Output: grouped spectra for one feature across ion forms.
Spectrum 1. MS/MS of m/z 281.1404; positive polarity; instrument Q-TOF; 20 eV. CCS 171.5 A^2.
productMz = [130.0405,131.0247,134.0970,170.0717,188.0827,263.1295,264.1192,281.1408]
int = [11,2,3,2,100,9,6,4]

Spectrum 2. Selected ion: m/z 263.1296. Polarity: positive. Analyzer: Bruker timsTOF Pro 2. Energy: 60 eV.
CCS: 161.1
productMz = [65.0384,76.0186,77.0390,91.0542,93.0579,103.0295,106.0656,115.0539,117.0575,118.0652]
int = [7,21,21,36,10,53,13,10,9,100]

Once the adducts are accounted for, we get 280.1331 from 281.1404 as [M+H]+, 280.1329 from 263.1296 as [M+H-H2O]+.
{"formula": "C16H16N4O", "fragments": "from the [M+H]+ precursor, 263.1295 C16H15N4+; 188.0827 C10H10N3O+; 134.0970 C9H12N+; 130.0405 C7H4N3+", "smiles": "CC(CNc1ccccc1)NC(=O)c1ccc(C#N)cn1"}
